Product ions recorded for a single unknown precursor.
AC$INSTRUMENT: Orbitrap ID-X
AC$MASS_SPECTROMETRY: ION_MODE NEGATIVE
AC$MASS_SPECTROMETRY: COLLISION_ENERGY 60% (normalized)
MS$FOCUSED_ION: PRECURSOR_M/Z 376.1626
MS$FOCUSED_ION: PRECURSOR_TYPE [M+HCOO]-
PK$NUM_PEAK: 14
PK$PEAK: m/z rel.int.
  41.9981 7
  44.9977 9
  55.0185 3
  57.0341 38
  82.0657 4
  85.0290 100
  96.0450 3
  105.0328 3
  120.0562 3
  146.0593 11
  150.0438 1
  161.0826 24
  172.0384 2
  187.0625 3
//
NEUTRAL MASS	331.1644
PRECURSOR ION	C17H22N5O5-
FRAGMENTS	161.0826 C8H9N4-, 146.0593 C7H6N4-, 85.0290 C4H5O2-, 57.0341 C3H5O-, 41.9981 CNO-
DIAGNOSTIC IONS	41.9981 = cyanate
FORMULA	C16H21N5O3
RDBE	9
GROUPS	urea, pyridine, morpholine, pyrazole
SMILES	Cc1nn(C)c2ncc(NC(=O)N3CCOC4(CCOC4)C3)cc12
